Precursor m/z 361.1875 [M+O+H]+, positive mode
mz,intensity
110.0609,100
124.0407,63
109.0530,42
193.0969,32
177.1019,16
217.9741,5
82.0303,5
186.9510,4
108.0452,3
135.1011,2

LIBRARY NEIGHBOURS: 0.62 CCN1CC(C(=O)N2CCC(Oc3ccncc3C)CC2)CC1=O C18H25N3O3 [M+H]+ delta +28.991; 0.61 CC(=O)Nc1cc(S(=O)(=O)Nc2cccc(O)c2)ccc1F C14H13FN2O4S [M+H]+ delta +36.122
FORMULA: C18H24N4O3
GROUPS: amide, tertiary amine, pyridine, pyrrolidine
SMILES: Cc1noc(C)c1C(=O)N1CCC(Oc2ccnc(CN(C)C)c2)C1
INSTRUMENT: Bruker timsTOF Pro 2
COLLISION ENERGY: 40 eV
CCS: 179.3
